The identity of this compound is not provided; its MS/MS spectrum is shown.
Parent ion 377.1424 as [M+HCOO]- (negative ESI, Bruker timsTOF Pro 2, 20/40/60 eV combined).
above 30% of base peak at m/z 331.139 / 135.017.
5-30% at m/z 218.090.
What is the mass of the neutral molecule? 332.1460
Calculated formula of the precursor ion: C15H20F3N4O4-
Which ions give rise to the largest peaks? 331.139 C14H18F3N4O2-; 218.090 C9H11F3N3-; 135.017 C4H2F3N2-
Which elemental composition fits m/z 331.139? C14H18F3N4O2-
What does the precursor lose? CH2O2 (formic acid from the adduct) to 331.139
What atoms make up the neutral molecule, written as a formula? C14H19F3N4O2
In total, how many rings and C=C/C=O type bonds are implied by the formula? 6
Which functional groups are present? urea; piperidine; pyrazole; trifluoromethyl
Tentative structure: O=C(NC1CCOC1)N1CCC(n2ccc(C(F)(F)F)n2)CC1
Compound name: N-(oxolan-3-yl)-4-[3-(trifluoromethyl)-1H-pyrazol-1-yl]piperidine-1-carboxamide
